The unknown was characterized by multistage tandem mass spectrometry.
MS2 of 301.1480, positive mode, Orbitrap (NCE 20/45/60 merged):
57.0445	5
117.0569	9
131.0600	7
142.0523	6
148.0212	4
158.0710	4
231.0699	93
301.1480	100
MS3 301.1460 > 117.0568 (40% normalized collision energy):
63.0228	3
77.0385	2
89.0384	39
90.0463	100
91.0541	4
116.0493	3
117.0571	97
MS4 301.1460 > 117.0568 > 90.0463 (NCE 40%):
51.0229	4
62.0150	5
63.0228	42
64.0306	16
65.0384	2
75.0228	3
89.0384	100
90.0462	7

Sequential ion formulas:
C16H21N4S+ -(C8H14N3S)-> C8H7N+ -(CHN)-> C7H6+
adduct: [M+H]+
formula: C16H20N4S
smiles: CC(C)CCSc1nnc(-c2c[nH]c3ccccc23)n1C
